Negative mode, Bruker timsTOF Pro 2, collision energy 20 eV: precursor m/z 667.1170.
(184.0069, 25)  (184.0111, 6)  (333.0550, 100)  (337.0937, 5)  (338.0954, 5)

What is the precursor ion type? [2M-H]-
How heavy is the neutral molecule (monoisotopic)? 334.0623
Neutral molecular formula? C15H14N2O5S
Can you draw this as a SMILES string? NC(=O)c1cccc(S(=O)(=O)NC(C(=O)O)c2ccccc2)c1
